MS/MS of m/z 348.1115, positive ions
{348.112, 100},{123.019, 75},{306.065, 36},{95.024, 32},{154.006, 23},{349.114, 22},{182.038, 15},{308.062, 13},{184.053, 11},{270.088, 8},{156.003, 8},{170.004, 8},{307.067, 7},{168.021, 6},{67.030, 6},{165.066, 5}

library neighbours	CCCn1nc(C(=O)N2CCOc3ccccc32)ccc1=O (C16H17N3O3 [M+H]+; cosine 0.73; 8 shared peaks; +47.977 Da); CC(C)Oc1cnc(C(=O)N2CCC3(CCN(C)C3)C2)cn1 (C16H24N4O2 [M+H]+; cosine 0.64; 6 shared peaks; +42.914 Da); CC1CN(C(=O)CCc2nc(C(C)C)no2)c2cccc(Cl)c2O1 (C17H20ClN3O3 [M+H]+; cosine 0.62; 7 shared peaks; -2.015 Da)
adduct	[M+H]+
candidate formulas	C17H18ClN3O3 (+1.6 ppm), C12H24ClFNO5P (-6.5 ppm), C9H23FN5O2PS2 (+7.9 ppm), C20H14FN3O2 (-8.0 ppm), C14H19ClF5NO (-9.5 ppm); 84 CHNOPSFCl formulas within 10 ppm
formula	C17H18ClN3O3
fragments	306.065 C14H13ClN3O3+; 270.088 C14H12N3O3+; 184.053 C9H11ClNO+; 182.038 C9H9ClNO+; 168.021 C8H7ClNO+; 154.006 C7H5ClNO+; 123.019 C5H3N2O2+; 95.024 C4H3N2O+
neutral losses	C3H6 (propene) to 306.065
groups	amide; benzene ring; aryl chloride
smiles	CCCn1nc(C(=O)N2CC(C)Oc3c(Cl)cccc32)ccc1=O
instrument	Bruker timsTOF Pro 2
collision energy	stepped 20/40/60 eV
ccs	180.0
